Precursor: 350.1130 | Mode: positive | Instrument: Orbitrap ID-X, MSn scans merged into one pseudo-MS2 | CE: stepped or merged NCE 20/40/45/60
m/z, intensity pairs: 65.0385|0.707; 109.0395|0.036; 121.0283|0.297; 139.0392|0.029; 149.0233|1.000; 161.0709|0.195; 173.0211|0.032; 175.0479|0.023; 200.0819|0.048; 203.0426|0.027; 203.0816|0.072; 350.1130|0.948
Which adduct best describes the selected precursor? [M+H]+
Which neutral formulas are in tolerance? C11H25ClFN3O2S2 (-1.0 ppm), C19H15N3O4 (-1.5 ppm), C12H20F4NO4P (-2.5 ppm), C13H20ClF4NO3 (-3.0 ppm); 45 CHNOPSFCl formulas within 5 ppm
Based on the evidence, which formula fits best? C19H15N3O4
Give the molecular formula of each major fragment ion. 200.0819 C11H10N3O+; 149.0233 C8H5O3+; 121.0283 C7H5O2+; 109.0395 C5H5N2O+; 65.0385 C5H5+
Unsaturation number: 14
Structure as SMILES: Cn1nc(-c2ccc(NC(=O)c3ccc4c(c3)OCO4)cc2)ccc1=O
